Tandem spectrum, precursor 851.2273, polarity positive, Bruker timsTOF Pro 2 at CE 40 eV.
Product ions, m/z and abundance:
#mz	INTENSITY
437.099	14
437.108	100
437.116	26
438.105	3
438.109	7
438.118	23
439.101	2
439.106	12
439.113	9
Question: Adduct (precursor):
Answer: [2M+Na]+
Question: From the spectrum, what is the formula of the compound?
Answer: C20H22N4O2S2
